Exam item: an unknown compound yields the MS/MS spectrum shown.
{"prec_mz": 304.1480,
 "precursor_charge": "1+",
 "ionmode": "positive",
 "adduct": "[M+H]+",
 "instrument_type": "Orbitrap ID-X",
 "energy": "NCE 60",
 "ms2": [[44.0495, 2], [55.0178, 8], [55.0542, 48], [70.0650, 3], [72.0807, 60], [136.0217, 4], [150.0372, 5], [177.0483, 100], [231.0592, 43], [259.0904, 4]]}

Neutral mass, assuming [M+H]+: 304.1480 - 1.0073 = 303.1407 Da.
Even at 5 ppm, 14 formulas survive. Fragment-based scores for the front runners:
C10H20F3N3O4 +0.4 ppm, 94%
C16H21N3OS +0.6 ppm, 100%
C15H23ClFNO2 +1.9 ppm, 81%
Unlike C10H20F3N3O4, C16H21N3OS can explain m/z 136.0217, namely as C7H6NS+.
Fragments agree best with C16H21N3OS, which has 8 rings plus double bonds and a +0.6 ppm error.
The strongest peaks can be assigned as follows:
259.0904 C14H15N2OS+, loss of dimethylamine or ethylamine (C2H7N)
231.0592 C12H11N2OS+, loss of C4H11N
177.0483 C9H9N2S+, loss of C7H13NO
136.0217 C7H6NS+, loss of C9H16N2O
72.0807 C4H10N+, loss of C12H12N2OS
55.0542 C4H7+, loss of C12H15N3OS
55.0178 C3H3O+, loss of C13H19N3S
Fragment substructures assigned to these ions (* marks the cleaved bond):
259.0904 *CCN(C(=O)C1CCC1)c1nc2ccccc2s1
231.0592 *N(C(=O)C1CCC1)c1nc2ccccc2s1
177.0483 *CCN(*)c1nc2ccccc2s1
136.0217 *c1nc2ccccc2s1
The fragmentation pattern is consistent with CN(C)CCN(C(=O)C1CCC1)c1nc2ccccc2s1, formula C16H21N3OS.
